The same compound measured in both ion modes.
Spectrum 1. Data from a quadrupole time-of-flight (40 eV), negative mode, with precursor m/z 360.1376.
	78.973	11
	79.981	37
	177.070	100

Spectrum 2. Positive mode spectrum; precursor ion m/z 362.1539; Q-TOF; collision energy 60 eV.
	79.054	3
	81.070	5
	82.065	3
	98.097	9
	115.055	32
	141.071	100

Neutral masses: 361.1449 from 360.1376 as [M-H]-, 361.1466 from 362.1539 as [M+H]+.
From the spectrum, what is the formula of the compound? C18H23N3O3S. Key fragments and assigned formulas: from the [M-H]- precursor, 177.070 C6H13N2O2S-; 79.981 H2NO2S-; 78.973 HNO2S-. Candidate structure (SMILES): NS(=O)(=O)CC1CCN(C(=O)NCc2ccc3ccccc3c2)CC1.
